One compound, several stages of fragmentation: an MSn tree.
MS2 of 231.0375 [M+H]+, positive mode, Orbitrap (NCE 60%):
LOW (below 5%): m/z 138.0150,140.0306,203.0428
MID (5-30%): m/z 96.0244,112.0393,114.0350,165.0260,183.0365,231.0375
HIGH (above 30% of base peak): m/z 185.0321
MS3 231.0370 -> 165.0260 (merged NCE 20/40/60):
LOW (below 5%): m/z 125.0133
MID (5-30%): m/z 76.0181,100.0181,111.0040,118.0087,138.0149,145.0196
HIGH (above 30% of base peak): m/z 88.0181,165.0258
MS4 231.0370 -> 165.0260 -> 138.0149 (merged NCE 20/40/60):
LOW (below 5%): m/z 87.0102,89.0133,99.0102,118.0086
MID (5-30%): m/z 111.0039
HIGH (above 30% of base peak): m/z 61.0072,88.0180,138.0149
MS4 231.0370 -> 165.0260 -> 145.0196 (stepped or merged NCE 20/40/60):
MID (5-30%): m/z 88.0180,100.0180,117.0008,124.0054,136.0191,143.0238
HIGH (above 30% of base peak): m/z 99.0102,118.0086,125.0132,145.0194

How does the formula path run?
C9H6F3N2O2+ -(CH3FO2)-> C8H3F2N2+ -(CHN)-> C7H2F2N+
C9H6F3N2O2+ -(CH3FO2)-> C8H3F2N2+ -(FH)-> C8H2FN2+
Which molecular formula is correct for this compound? C9H5F3N2O2
What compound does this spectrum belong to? 2-(Trifluoromethyl)imidazo[1,2-a]pyridine-8-carboxylic acid
Structure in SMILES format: FC(F)(F)c1cn2cccc(C(=O)O)c2n1
